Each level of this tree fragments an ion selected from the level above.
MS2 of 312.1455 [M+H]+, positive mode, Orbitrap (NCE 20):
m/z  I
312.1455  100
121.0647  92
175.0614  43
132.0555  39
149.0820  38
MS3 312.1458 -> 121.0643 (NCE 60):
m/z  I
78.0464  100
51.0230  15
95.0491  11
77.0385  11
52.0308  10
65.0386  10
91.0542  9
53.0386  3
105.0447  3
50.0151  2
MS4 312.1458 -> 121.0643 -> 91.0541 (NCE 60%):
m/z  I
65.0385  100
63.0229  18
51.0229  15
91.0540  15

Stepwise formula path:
C16H18N5O2+ -(C8H9N5O)-> C8H9O+ -(CH2O)-> C7H7+
Q: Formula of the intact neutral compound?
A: C16H17N5O2
Q: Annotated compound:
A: 1-(4-methoxybenzyl)-3-([1,2,4]triazolo[4,3-a]pyridin-3-ylmethyl)urea
Q: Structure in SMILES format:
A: COc1ccc(CNC(=O)NCc2nnc3ccccn23)cc1
